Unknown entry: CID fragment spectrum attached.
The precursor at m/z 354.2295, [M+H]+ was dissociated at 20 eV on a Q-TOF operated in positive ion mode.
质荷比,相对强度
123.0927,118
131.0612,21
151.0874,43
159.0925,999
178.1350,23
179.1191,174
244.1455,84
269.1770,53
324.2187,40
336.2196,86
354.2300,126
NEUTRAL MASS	353.2216
PRECURSOR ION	C20H28N5O+
FRAGMENTS	179.1191 C10H15N2O+; 159.0925 C10H11N2+; 123.0927 C7H11N2+
FORMULA	C20H27N5O
RDBE	10
GROUPS	secondary amine; benzene ring; pyrazole
SMILES	CCn1nc(CNC2CCOC2c2c(C)nn(C)c2C)c2ccccc21
NAME	(2R,3S)-N-[(1-ethyl-1H-indazol-3-yl)methyl]-2-(1,3,5-trimethyl-1H-pyrazol-4-yl)oxolan-3-amine
